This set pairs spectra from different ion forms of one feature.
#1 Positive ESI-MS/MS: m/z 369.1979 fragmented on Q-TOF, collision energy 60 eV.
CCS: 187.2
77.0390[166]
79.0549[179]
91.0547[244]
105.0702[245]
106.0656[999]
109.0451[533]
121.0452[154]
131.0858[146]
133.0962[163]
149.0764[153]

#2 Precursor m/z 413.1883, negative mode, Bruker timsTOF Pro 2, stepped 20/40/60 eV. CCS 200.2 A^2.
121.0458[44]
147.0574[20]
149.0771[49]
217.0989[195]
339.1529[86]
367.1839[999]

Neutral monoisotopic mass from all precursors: 368.1906 from 369.1979 as [M+H]+, 368.1901 from 413.1883 as [M+HCOO]-.
formula	C22H25FN2O2
fragments	from the [M+HCOO]- precursor, 367.1839 C22H24FN2O2-, 339.1529 C20H20FN2O2-, 149.0771 C10H10F-, 121.0458 C8H6F-
name	1-(3-fluorophenyl)-N-{[3-(2-methylpropanamido)phenyl]methyl}cyclobutane-1-carboxamide
smiles	C(=O)(Nc1cccc(CNC(=O)C2(c3cccc(F)c3)CCC2)c1)C(C)C
